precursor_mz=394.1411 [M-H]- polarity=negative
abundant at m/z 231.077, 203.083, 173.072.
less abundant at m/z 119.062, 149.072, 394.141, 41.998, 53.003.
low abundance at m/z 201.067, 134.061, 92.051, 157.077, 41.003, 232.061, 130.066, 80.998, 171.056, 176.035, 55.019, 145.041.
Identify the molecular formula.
C21H21N3O5
Label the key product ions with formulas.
231.077 C12H11N2O3-, 203.083 C11H11N2O2-, 173.072 C10H9N2O-, 149.072 C8H9N2O-, 119.062 C7H7N2-
Moieties:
amide; lactam; benzene ring; pyridine
Report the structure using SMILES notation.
O=C(Nc1cnc2c(c1)COCC2)C1CC(=O)N(c2ccc3c(c2)OCCO3)C1
Instrument:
Orbitrap ID-X, MSn scans merged into one pseudo-MS2
Collision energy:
merged NCE 20/30/40/60
